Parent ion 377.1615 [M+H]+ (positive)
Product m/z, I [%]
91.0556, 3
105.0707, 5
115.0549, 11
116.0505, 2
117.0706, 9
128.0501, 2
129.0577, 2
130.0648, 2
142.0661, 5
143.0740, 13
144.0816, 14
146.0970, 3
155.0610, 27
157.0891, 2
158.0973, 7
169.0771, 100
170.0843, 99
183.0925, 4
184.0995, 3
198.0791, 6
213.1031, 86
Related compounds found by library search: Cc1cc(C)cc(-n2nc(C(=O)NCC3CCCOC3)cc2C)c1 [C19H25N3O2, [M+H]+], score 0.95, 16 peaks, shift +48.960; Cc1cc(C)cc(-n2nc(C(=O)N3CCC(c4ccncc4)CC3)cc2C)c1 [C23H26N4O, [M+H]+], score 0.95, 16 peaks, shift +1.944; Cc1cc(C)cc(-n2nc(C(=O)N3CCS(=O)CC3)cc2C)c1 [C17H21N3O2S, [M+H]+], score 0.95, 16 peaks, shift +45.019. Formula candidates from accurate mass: C14H26ClN6O2P (-0.3 ppm), C21H20N4O3 (+1.8 ppm), C18H24N4O3S (-7.1 ppm); 103 CHNOPSFCl formulas within 10 ppm. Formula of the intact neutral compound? C21H20N4O3. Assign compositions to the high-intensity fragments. 213.1031 C13H13N2O+, 170.0843 C11H10N2+, 169.0771 C11H9N2+. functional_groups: amide, lactam, benzene ring, pyrazole. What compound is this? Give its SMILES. Cc1cc(C)cc(-n2nc(C(=O)Nc3ccc4c(c3)OCC(=O)N4)cc2C)c1. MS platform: Bruker timsTOF Pro 2. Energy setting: 60 eV. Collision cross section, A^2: 204.2.
